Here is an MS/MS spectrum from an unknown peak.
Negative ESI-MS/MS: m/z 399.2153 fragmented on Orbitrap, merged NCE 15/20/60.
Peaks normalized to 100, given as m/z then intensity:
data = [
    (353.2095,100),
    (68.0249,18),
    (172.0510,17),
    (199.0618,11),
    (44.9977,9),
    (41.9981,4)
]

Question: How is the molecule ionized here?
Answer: [M+HCOO]-
Question: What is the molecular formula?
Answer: C19H26N6O
Question: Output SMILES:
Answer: O=C(Nc1cccc(Cn2cncn2)c1)N1CCCC(N2CCCC2)C1
